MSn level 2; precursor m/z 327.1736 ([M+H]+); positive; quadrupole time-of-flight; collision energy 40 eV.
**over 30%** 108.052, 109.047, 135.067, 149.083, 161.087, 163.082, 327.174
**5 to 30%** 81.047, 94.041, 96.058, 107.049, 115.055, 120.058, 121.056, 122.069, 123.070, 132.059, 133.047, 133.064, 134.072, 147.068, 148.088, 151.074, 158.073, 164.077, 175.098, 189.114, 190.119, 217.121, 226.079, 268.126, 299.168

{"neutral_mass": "326.1655", "formula": "C17H19FN6", "precursor_ion": "C17H20FN6+", "fragments": "163.082 C10H10FN+; 151.074 C5H7N6+; 109.047 C7H6F+", "diagnostic_ions": "109.047 = fluorobenzyl", "name": "2-[(2-fluorophenyl)methyl]-1-{3-methyl-3H-[1,2,3]triazolo[4,5-d]pyrimidin-7-yl}piperidine", "smiles": "c1(N2CCCCC2Cc2ccccc2F)ncnc2c1nnn2C"}
